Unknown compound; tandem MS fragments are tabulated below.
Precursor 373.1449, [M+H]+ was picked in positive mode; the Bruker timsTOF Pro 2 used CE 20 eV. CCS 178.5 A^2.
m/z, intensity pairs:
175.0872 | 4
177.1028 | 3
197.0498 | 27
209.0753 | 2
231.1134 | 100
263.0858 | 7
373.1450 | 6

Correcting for [M+H]+, the parent compound comes out at 373.1449 - 1.0073 = 372.1376 Da.
formula_candidates=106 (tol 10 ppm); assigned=C17H20N6O2S; error=+2.1 ppm; rdbe=11
Interpreting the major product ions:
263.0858 C13H15N2O2S+, loss of C4H6N4
231.1134 C13H15N2O2+, loss of C4H6N4S
197.0498 C7H9N4OS+, loss of C10H12N2O
175.0872 C10H11N2O+, loss of C7H10N4OS
Pretty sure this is 3-[(1-cyclopropyl-1H-1,2,3,4-tetrazol-5-yl)sulfanyl]-N-[4-(2-oxopyrrolidin-1-yl)phenyl]propanamide, C17H20N6O2S, SMILES O=C(CCSc1nnnn1C1CC1)Nc1ccc(N2CCCC2=O)cc1.
